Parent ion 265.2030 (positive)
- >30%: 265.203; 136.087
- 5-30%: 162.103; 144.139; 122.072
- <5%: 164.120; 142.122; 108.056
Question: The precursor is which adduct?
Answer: [M+H]+
Question: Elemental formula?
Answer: C14H24N4O
Question: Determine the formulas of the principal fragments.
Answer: 162.103 C9H12N3+, 144.139 C8H18NO+, 136.087 C7H10N3+, 122.072 C6H8N3+
Question: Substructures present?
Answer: alcohol, tertiary amine
Question: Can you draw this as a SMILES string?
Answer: C(C(O)C(C)C)N1CCCN(c2cccnn2)CC1
Question: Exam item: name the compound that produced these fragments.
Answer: 3-methyl-1-[4-(pyridazin-3-yl)-1,4-diazepan-1-yl]butan-2-ol
Question: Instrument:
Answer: Bruker timsTOF Pro 2
Question: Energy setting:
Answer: 20 eV
Question: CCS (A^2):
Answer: 158.3
